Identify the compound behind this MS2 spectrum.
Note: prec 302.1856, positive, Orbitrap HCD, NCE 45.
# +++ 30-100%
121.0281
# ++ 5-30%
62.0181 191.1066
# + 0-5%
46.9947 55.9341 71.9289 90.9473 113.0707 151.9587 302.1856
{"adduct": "[M+H]+", "neutral_mass": "301.1790", "precursor_ion": "C17H24N3O2+", "formula": "C17H23N3O2", "groups": "amide, benzene ring, pyrazole", "smiles": "c1cc(OCCCCC)ccc1C(=O)Nc1cc(C)nn1C"}
